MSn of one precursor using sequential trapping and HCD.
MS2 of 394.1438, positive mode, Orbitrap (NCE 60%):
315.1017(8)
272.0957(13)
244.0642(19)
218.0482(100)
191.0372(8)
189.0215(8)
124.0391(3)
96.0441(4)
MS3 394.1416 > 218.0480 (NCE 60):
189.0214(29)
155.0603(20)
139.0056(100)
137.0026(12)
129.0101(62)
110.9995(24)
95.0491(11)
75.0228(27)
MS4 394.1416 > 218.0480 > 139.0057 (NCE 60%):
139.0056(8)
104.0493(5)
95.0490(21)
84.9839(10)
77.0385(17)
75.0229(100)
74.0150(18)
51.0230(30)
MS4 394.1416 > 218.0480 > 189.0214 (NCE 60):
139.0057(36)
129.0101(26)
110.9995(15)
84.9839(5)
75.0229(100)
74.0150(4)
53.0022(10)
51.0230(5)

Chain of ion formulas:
C21H21ClN5O+ -(C10H12N2O)-> C11H9ClN3+ -(CH3N)-> C10H6ClN2+
- Name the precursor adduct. [M+H]+
- Which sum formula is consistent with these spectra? C21H20ClN5O
- Which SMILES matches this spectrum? O=C(NC1CCN(c2ccc(-c3ccccc3Cl)nn2)CC1)c1ccccn1
